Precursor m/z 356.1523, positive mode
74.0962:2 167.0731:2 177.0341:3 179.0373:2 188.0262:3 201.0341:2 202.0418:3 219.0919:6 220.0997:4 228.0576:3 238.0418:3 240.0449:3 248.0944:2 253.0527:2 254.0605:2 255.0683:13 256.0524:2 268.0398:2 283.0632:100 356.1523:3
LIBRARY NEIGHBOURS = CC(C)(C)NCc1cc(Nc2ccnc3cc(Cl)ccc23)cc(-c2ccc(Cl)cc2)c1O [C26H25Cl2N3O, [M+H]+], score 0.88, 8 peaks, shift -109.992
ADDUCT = [M+H]+
NEUTRAL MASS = 355.1451
FORMULA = C20H22ClN3O
FRAGMENTS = 283.0632 C16H12ClN2O+; 255.0683 C15H12ClN2+; 238.0418 C15H9ClN+; 220.0997 C15H12N2+; 219.0919 C15H11N2+
CLASS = Organoheterocyclic compounds > Quinolines and derivatives > Aminoquinolines and derivatives
GROUPS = phenol, tertiary amine, aniline nitrogen, benzene ring, pyridine, aryl chloride
NAME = amodiaquine
SMILES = CCN(CC)Cc1cc(Nc2ccnc3cc(Cl)ccc23)ccc1O
INSTRUMENT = Orbitrap ID-X
COLLISION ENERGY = merged NCE 20/30/60
